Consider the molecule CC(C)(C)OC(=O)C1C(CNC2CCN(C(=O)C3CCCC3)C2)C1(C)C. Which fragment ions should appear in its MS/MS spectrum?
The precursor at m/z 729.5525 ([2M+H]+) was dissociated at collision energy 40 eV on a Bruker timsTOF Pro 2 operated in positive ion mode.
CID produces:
309.218(100) = C17H29N2O3+
291.207(63) = C17H27N2O2+
195.150(26) = C11H19N2O+
365.280(7) = C21H37N2O3+
183.150(5) = C10H19N2O+
CCS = 269.9
